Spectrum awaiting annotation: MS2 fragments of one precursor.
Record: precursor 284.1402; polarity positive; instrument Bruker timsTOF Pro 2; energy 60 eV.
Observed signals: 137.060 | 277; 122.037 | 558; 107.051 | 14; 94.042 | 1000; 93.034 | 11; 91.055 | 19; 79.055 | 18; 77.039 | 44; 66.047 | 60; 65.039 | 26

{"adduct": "[M+H]+", "precursor_ion": "C16H18N3O2+", "formula": "C16H17N3O2", "rdbe": "10", "smiles": "COc1ccc(CN(C)c2nc(C)ccc2C#N)cc1O", "name": "2-{[(3-hydroxy-4-methoxyphenyl)methyl](methyl)amino}-6-methylpyridine-3-carbonitrile"}
